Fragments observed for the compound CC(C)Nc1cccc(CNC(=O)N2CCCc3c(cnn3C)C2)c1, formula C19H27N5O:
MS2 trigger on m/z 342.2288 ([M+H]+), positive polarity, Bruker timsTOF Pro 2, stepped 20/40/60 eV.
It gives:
# MZ,rel_int %,assignment
342.2296,100,C19H28N5O+
109.0767,72,C6H9N2+
152.1192,58,C8H14N3+
148.1130,22,C10H14N+
177.1395,11,C11H17N2+
106.0656,11,C7H8N+
123.0925,10,C7H11N2+
325.2035,10,C19H25N4O+
203.1191,9,C12H15N2O+
300.1832,8,C16H22N5O+
133.0894,8,C9H11N+
178.0984,8,C9H12N3O+
299.2239,8,
95.0611,6,C5H7N2+
149.0715,4,C8H9N2O+
283.1569,4,C16H19N4O+
